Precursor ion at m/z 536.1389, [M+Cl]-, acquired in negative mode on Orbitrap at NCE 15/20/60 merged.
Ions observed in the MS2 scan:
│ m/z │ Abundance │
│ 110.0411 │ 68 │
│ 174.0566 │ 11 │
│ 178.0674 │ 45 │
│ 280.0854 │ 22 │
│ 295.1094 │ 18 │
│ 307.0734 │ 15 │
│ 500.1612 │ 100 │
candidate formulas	C28H24FN3O5 (-1.0 ppm), C16H31ClF3N3O9 (-1.2 ppm), C21H35ClF2NO4PS (+2.8 ppm), C31H23F4NO (-4.1 ppm); 182 CHNOPSFCl formulas within 5 ppm
formula	C28H24FN3O5
class	Organooxygen compounds / Ethers
name	Cabozantinib
smiles	c1cc(Oc2ccnc3cc(OC)c(OC)cc23)ccc1NC(=O)C1(C(=O)Nc2ccc(F)cc2)CC1
